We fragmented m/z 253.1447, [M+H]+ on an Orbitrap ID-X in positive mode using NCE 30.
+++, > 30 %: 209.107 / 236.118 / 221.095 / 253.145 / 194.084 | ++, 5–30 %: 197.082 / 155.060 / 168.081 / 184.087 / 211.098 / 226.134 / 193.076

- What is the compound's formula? C15H16N4
- Interpreted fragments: 236.118 C15H14N3+, 221.095 C14H11N3+, 209.107 C14H13N2+, 197.082 C11H9N4+, 194.084 C13H10N2+, 184.087 C11H10N3+, 168.081 C12H10N+, 155.060 C10H7N2+
- Inferred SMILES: CC1CCN(c2cccc(-n3cccn3)c2C#N)C1
